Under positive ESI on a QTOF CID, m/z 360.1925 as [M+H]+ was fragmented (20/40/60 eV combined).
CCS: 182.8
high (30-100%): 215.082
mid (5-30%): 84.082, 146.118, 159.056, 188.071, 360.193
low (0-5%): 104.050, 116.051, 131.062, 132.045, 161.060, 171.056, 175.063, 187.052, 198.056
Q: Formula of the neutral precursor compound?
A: C19H25N3O4
Q: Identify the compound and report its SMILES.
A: OCCOC1CCCN(Cc2c[nH]nc2-c2ccc3c(c2)OCCO3)C1
